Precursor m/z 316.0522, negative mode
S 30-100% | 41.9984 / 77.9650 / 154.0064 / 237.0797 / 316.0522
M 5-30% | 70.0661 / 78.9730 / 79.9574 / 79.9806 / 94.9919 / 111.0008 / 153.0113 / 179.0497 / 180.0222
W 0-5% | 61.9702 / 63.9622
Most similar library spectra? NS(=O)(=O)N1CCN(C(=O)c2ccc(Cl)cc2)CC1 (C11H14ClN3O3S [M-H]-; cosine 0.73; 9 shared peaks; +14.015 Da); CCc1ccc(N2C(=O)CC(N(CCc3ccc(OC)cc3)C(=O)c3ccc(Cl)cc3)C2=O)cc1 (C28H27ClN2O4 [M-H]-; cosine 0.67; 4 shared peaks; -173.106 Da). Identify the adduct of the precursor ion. [M-H]-. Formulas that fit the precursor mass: C8H14F3N5OS2 (+0.9 ppm), C12H16ClN3O3S (-1.9 ppm), C9H10F2N7O2P (-2.2 ppm), C13H17ClNO4P (+3.5 ppm); 35 CHNOPSFCl formulas within 5 ppm. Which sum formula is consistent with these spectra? C12H16ClN3O3S. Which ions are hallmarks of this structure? 41.9984 = cyanate. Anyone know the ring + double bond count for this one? 6. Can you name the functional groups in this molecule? amide; sulfonamide; benzene ring; aryl chloride. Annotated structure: NS(=O)(=O)N1CCCN(C(=O)c2ccc(Cl)cc2)CC1. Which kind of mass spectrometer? Orbitrap ID-X, MSn scans merged into one pseudo-MS2. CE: merged NCE 20/30/40/60.
